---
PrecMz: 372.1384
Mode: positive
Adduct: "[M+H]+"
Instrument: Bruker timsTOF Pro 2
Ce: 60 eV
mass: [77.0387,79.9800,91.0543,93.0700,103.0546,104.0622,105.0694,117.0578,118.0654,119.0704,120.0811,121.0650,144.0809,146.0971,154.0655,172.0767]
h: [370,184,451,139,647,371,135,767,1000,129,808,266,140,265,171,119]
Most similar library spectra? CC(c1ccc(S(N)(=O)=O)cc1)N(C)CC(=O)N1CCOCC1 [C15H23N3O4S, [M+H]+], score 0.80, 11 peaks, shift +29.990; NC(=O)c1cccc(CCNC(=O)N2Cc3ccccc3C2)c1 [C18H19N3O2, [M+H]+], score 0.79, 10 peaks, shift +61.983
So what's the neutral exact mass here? 371.1304
Which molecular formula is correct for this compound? C19H21N3O3S
Characteristic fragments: 91.0543 = benzyl/tropylium; 77.0387 = phenyl
Total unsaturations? 11
Identify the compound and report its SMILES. CCn1c(C(=O)NC(C)c2ccc(S(N)(=O)=O)cc2)cc2ccccc21
